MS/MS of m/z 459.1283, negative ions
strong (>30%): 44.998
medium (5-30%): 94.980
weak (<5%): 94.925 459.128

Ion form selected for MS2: [M+HCOO]-
What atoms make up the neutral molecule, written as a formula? C22H22O8
Which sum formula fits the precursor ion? C23H23O10-
What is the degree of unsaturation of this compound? 12
Which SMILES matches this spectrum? O(C)c1cc(C2c3cc4c(cc3C(O)C3COC(=O)C23)OCO4)cc(OC)c1OC
In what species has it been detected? Sinopodophyllum hexandrum, Podophyllum peltatum, Dysosma pleiantha, Linum flavum, among others
Instrument: Orbitrap ID-X
CE: NCE 15
